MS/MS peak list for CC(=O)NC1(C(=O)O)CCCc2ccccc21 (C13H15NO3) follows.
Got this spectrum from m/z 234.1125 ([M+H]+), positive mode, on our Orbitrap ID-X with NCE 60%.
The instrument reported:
Major (>30%): [129.0695 [C10H9+]]
Moderate (5-30%): [60.0441 [C2H6NO+] 91.0539 [C7H7+] 128.0619 [C10H8+] 145.0647 [C10H9O+] 146.0963 [C10H12N+]]
Minor (<5%): [43.0177 [C2H3O+] 119.0853 [C9H11+]]
